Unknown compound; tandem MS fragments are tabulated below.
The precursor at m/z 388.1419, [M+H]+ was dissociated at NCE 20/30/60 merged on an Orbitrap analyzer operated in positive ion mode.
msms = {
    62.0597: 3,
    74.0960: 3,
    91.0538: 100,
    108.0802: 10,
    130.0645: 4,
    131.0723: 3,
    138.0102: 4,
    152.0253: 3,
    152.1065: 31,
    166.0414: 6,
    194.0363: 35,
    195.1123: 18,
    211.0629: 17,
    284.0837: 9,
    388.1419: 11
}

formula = C20H22ClN3O3
smiles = O=C(NC1CC(=O)N(c2ccc(Cl)cc2)C1)N(CCO)Cc1ccccc1
